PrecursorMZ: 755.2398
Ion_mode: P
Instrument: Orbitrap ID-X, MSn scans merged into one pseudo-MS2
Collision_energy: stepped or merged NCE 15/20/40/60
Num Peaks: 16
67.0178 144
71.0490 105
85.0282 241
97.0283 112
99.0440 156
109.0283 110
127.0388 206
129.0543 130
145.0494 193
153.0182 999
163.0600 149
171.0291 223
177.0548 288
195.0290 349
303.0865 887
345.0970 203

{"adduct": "[M+H]+", "formula": "C34H42O19", "fragments": "303.0865 C16H15O6+, 195.0290 C9H7O5+, 153.0182 C7H5O4+", "smiles": "COc1cc(C2CC(=O)c3c(O)cc(OC4OC(COC(=O)CC(C)(O)CC(=O)O)C(O)C(O)C4OC4OC(C)C(O)C(O)C4O)cc3O2)ccc1O"}
